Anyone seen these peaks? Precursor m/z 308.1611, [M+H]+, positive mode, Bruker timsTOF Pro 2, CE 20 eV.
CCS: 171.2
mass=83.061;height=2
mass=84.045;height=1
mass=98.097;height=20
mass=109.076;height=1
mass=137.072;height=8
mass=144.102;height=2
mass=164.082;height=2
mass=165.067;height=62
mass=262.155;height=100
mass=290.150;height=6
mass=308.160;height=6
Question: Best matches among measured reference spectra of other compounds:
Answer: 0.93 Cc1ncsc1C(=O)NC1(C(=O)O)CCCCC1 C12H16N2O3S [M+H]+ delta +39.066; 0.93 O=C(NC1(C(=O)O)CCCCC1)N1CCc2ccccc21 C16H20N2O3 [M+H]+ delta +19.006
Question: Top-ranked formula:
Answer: C15H21N3O4
Question: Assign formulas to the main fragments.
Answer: 290.150 C15H20N3O3+, 262.155 C14H20N3O2+, 165.067 C8H9N2O2+, 137.072 C7H9N2O+, 98.097 C6H12N+
Question: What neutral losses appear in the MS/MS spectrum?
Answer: H2O (water) to 290.150; CH2O2 (formic acid (or H2O + CO)) to 262.155
Question: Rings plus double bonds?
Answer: 7
Question: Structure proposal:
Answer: O=C(CCc1nc(C2CC2)no1)NC1(C(=O)O)CCCCC1
Question: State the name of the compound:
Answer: 1-[3-(3-cyclopropyl-1,2,4-oxadiazol-5-yl)propanamido]cyclohexane-1-carboxylic acid
